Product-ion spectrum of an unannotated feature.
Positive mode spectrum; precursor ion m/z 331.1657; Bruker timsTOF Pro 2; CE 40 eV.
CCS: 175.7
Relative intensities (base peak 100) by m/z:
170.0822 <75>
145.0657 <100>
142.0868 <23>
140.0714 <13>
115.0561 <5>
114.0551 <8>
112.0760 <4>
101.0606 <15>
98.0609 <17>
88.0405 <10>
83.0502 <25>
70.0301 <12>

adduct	[M+H]+
formula	C18H22N2O4
smiles	Cc1oc2ccccc2c1CNC(=O)N1CCOC2(CCOC2)C1
